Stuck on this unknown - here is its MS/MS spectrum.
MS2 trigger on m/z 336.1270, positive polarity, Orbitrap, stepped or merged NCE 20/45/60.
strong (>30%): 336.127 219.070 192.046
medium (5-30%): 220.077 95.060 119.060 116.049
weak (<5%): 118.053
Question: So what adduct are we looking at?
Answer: [M+H]+
Question: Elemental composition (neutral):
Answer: C18H17N5S
Question: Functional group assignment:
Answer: aniline nitrogen; nitrile; thioether; benzene ring
Question: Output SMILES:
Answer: CCn1c(SCc2ccccc2C#N)nnc1-c1ccc(N)cc1
Question: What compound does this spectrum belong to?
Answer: 2-({[5-(4-aminophenyl)-4-ethyl-4H-1,2,4-triazol-3-yl]sulfanyl}methyl)benzonitrile
